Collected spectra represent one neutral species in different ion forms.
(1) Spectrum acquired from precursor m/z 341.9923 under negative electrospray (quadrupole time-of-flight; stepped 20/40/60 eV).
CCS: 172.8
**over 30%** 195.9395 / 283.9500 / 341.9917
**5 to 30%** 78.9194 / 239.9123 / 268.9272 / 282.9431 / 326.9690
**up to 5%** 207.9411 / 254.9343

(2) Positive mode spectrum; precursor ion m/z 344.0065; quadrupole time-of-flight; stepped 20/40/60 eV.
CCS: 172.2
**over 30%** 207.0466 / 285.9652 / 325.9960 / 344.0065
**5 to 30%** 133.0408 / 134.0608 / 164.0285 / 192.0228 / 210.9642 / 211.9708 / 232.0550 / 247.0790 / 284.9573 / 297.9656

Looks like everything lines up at 342.9996 from 341.9923 as [M-H]-; 342.9992 from 344.0065 as [M+H]+ neutral.
{"formula": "C12H14BrN3O2S", "fragments": "from the [M+H]+ precursor, 325.9960 C12H13BrN3OS+; 297.9656 C10H9BrN3OS+; 285.9652 C9H9BrN3OS+; 247.0790 C12H13N3OS+; 232.0550 C11H10N3OS+", "smiles": "COc1ccc(-c2nnc(SCCCO)[nH]2)cc1Br"}
